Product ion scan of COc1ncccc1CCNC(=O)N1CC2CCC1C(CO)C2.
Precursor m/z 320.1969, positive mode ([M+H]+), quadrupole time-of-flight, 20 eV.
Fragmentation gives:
# dominant (>30%)
150.0917 168.1023 320.1972
# intermediate (5-30%)
107.0861 125.0966 142.1231
# minor (<5%)
79.0549 97.1016
Collision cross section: 176.5
